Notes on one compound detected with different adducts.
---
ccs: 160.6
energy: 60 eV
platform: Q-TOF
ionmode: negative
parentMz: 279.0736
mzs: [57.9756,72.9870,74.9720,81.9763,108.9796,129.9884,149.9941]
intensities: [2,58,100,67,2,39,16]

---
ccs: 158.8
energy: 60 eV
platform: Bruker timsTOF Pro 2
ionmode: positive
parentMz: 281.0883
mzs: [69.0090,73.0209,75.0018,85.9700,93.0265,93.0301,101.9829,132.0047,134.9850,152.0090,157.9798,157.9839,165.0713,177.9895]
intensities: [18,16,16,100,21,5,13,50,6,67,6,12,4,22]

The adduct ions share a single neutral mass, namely 280.0809 from 279.0736 as [M-H]-; 280.0810 from 281.0883 as [M+H]+.
formula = C9H14F2N4O2S
fragments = from the [M-H]- precursor, 149.9941 C3H2F2N3S-, 129.9884 C3HFN3S-
name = 1-[5-(difluoromethyl)-1,3,4-thiadiazol-2-yl]-3-(2-hydroxy-3-methylbutyl)urea
smiles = N(CC(O)C(C)C)C(=O)Nc1nnc(C(F)F)s1
